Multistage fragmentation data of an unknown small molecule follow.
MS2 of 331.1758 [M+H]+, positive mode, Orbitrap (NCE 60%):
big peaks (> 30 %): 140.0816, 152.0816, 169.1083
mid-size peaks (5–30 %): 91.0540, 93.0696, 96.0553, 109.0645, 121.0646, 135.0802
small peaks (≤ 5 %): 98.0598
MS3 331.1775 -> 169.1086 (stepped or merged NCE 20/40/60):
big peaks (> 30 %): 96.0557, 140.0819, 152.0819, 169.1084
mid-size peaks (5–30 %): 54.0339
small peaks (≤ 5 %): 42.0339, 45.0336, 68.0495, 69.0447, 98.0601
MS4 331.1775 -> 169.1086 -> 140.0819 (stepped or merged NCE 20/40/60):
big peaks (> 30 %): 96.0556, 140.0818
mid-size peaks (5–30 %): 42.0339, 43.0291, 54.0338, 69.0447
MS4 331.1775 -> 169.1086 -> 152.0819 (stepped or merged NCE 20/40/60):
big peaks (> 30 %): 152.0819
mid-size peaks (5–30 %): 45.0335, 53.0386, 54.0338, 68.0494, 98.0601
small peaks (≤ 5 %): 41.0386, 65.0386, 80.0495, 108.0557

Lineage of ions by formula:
C17H23N4O3+ -(C10H10O2)-> C7H13N4O+ -(CH3N)-> C6H10N3O+
C17H23N4O3+ -(C10H10O2)-> C7H13N4O+ -(H3N)-> C7H10N3O+
Question: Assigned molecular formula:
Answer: C17H22N4O3
Question: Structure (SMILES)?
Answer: c1(CNC(=O)CCc2ccccc2OC)nnc2n1CCOCC2
